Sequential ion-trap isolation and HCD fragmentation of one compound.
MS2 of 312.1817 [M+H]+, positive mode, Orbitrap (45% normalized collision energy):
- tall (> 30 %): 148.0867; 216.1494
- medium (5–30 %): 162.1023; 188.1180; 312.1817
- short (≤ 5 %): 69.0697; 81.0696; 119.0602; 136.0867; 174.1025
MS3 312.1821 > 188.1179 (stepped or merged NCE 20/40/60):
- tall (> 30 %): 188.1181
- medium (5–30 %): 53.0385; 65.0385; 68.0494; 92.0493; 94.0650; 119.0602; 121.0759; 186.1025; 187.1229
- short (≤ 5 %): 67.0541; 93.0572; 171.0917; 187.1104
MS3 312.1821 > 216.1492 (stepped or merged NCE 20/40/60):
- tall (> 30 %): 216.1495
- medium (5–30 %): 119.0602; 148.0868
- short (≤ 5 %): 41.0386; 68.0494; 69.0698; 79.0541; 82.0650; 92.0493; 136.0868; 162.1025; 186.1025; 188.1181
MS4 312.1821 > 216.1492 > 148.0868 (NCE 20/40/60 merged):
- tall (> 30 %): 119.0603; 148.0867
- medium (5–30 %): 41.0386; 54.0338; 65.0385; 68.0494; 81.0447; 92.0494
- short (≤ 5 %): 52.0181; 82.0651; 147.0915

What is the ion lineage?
C17H22N5O+ -(C6H8N2O)-> C11H14N3+
C17H22N5O+ -(C4H4N2O)-> C13H18N3+ -(C5H8)-> C8H10N3+
What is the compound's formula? C17H21N5O. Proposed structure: c1cnc(OCC2CCN(c3ccnc(C4CC4)n3)CC2)cn1.
